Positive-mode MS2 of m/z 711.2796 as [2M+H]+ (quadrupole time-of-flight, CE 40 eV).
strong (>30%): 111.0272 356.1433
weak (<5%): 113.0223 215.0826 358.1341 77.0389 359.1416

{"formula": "C19H21N3O2S", "groups": "amide, benzene ring, thiophene", "smiles": "CCCn1nc(C(=O)N(C)Cc2sccc2C)c2ccccc2c1=O"}
